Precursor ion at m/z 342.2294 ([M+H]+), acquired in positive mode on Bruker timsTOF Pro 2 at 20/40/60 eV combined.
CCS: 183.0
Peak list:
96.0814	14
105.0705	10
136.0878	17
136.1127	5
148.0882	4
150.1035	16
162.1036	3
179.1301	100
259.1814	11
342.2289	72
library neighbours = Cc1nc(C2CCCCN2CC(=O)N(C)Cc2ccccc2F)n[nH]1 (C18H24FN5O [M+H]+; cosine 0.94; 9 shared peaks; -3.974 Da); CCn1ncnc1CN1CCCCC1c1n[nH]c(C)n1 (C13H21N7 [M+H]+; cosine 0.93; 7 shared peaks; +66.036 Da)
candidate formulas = C19H27N5O (+1.7 ppm), C18H32ClN3O (-3.7 ppm), C15H33ClFN3O2 (-7.1 ppm); 18 CHNOPSFCl formulas within 10 ppm
formula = C19H27N5O
fragments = 259.1814 C16H23N2O+, 179.1301 C9H15N4+, 150.1035 C8H12N3+, 148.0882 C8H10N3+, 136.1127 C9H14N+, 136.0878 C7H10N3+, 105.0705 C8H9+, 96.0814 C6H10N+
smiles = Cc1nc(C2CCCCN2CC(=O)N(C)Cc2ccccc2C)n[nH]1
